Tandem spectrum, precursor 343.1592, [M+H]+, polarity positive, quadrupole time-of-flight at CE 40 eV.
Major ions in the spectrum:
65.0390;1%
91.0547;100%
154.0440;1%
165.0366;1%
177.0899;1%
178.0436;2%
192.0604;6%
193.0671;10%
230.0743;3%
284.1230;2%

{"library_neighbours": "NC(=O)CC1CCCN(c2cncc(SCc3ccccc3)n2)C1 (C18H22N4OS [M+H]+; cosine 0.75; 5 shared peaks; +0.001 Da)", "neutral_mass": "342.1514", "formula": "C18H22N4OS", "diagnostic_ions": "91.0547 = benzyl/tropylium", "rdbe": "10", "groups": "amide, thioether, benzene ring, piperidine", "smiles": "CC(=O)NC1CCN(c2cncc(SCc3ccccc3)n2)CC1"}
